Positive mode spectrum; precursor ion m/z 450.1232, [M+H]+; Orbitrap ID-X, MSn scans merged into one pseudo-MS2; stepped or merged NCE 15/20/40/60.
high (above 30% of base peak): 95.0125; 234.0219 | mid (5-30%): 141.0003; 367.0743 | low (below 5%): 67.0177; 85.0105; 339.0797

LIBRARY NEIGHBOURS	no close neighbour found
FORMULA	C22H19N5O4S
FRAGMENTS	367.0743 C19H15N2O4S+; 234.0219 C11H8NO3S+; 95.0125 C5H3O2+
GROUPS	amide; benzene ring; furan; thiophene; pyrazole
SMILES	Cc1cc(NC(=O)c2ccco2)sc1C(=O)NC(C(=O)Nc1cn[nH]c1)c1ccccc1
